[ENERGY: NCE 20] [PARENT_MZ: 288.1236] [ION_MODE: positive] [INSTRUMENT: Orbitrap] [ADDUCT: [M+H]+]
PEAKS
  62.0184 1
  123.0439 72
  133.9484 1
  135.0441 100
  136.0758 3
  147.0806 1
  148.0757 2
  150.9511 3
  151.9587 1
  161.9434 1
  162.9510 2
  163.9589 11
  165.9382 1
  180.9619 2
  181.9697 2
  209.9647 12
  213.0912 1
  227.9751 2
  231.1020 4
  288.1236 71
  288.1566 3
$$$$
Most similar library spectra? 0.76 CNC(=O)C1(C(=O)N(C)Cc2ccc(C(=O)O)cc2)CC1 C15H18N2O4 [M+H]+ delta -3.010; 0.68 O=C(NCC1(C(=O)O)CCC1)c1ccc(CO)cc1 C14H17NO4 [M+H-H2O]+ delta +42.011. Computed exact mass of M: 287.1158. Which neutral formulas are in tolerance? C16H17NO4 (+2.0 ppm), C9H14F5N5 (-2.1 ppm), C17H13N5 (-2.7 ppm); 13 CHNOPSFCl formulas within 5 ppm. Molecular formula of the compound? C16H17NO4. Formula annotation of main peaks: 135.0441 C8H7O2+, 123.0439 C7H7O2+. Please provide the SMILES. Cc1cc(C(=O)N(C)Cc2ccc(C(=O)O)cc2)c(C)o1.
